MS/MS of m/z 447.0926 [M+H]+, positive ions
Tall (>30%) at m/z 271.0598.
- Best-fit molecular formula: C21H18O11
- What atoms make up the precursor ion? C21H19O11+
- Substructures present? carboxylic acid, phenol, alcohol, glycoside, benzene ring
- Identity: Baicalin
- Report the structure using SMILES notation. O=C(O)C1OC(Oc2cc3oc(-c4ccccc4)cc(=O)c3c(O)c2O)C(O)C(O)C1O
- Family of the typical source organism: Lamiaceae
- Instrument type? Orbitrap ID-X
- CE: NCE 20%
